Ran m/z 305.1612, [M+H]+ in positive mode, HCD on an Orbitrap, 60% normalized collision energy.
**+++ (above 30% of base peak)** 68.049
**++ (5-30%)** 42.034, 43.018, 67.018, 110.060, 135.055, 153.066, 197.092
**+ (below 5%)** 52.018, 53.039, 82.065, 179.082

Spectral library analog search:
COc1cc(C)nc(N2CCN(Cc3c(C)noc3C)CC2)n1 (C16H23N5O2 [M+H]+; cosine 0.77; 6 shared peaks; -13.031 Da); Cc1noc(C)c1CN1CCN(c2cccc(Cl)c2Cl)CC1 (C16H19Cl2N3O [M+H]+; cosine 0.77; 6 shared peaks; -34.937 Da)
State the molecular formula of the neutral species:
C15H20N4O3
Looking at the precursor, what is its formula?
C15H21N4O3+
Which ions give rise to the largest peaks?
153.066 C7H9N2O2+, 135.055 C7H7N2O+, 110.060 C6H8NO+, 82.065 C5H8N+, 68.049 C4H6N+, 67.018 C4H3O+, 43.018 C2H3O+, 42.034 C2H4N+
Proposed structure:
Cc1noc(C)c1CNC(=O)c1n[nH]c2c1CC(C)OC2C
